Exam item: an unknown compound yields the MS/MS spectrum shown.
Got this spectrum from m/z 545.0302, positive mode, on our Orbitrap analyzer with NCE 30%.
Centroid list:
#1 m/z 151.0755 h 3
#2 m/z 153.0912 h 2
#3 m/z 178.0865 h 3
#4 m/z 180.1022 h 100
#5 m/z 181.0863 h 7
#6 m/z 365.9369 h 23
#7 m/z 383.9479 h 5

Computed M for [M+H]+: 545.0302 - 1.0073 = 544.0229
Q: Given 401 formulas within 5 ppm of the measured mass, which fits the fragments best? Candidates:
C17H13ClN6O13 0.0 ppm, 100%
C16H13FN8O9S2 -0.3 ppm, 100%
C16H13N6O14P +0.3 ppm, 100%
C23H17Cl2F3N2O4S -1.6 ppm, 100%
Tie-break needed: C23H17Cl2F3N2O4S = C17H13ClN6O13 on fragment coverage. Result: C23H17Cl2F3N2O4S (-1.6 ppm, RDBE 14).
Assign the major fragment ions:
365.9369 C13H5Cl2F3NO2S+, loss of C10H13NO2
180.1022 C10H14NO2+, loss of C13H4Cl2F3NO2S
178.0865 C10H12NO2+, loss of C13H6Cl2F3NO2S
These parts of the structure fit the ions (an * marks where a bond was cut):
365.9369 *C(=O)c1c(Sc2c(Cl)cccc2Cl)cc(C(F)(F)F)[nH]c1=O
180.1022 *N1Cc2cc(OC)c(OC)cc2C1
178.0865 *N1Cc2cc(OC)c(OC)cc2C1
Answer: C23H17Cl2F3N2O4S, COc1cc2c(cc1OC)CN(C(=O)c1c(Sc3c(Cl)cccc3Cl)cc(C(F)(F)F)[nH]c1=O)C2
